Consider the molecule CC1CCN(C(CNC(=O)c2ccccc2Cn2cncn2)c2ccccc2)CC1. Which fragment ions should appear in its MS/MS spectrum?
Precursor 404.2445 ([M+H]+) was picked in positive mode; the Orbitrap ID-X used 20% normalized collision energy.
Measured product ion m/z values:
over 30%: 186.066 305.140 404.244 | 5 to 30%: 100.112 236.107 | up to 5%: 120.081
